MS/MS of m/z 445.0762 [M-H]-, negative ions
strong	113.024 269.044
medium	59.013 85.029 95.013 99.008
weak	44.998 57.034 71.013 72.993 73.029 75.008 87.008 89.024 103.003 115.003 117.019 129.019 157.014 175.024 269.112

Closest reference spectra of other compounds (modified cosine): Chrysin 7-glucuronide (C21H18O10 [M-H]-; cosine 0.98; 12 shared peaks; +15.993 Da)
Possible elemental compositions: C14H15FN6O10 (+0.2 ppm), C21H18O11 (-3.2 ppm), C25H19Cl2F3 (+4.2 ppm); 184 CHNOPSFCl formulas within 5 ppm
Predicted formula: C21H18O11
Telltale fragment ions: 175.024 = glucuronate minus water, 113.024 = hexuronic-acid or hexose ring fragment, 59.013 = acetate or sugar cross-ring ion
RDB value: 13
Class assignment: Phenylpropanoids and polyketides > Flavonoids > Flavonoid glycosides
From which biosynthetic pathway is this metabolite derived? Shikimates and Phenylpropanoids; Flavonoids; Flavones
Please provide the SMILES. O=C(O)C1OC(Oc2cc(O)c3c(=O)cc(-c4ccc(O)cc4)oc3c2)C(O)C(O)C1O
Name: apigenin-7-O-glucuronide
Instrument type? Orbitrap ID-X
Collision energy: NCE 30
